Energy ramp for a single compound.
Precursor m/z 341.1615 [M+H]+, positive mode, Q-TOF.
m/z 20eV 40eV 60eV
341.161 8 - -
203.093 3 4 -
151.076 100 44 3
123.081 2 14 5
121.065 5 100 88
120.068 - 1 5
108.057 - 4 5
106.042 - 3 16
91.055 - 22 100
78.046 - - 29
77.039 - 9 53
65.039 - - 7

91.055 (C7H7+) becomes the base peak at high energy, while 151.076 (C9H11O2+) holds that role at low energy.
fragments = 151.076 C9H11O2+, 123.081 C8H11O+, 121.065 C8H9O+, 91.055 C7H7+, 78.046 C6H6+, 77.039 C6H5+
formula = C18H20N4O3
smiles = COc1ccc(OC)c(CN(C)c2cc(-c3nc(C)no3)ccn2)c1
name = N-[(2,5-dimethoxyphenyl)methyl]-N-methyl-4-(3-methyl-1,2,4-oxadiazol-5-yl)pyridin-2-amine
